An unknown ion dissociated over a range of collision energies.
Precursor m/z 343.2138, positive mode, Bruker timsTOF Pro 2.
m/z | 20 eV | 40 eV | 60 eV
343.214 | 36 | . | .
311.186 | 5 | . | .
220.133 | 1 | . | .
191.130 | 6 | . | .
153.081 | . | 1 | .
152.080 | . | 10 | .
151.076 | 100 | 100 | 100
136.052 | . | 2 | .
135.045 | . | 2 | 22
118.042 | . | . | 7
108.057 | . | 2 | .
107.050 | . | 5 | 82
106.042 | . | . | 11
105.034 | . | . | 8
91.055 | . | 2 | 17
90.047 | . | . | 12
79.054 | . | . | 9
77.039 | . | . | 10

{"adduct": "[M+H]+", "fragments": "151.076 C9H11O2+; 135.045 C8H7O2+; 107.050 C7H7O+; 106.042 C5H4N3+; 91.055 C7H7+; 90.047 C7H6+", "formula": "C19H26N4O2", "smiles": "COc1ccc(CN2CCCC2c2ccc(N(C)C)nn2)cc1OC"}
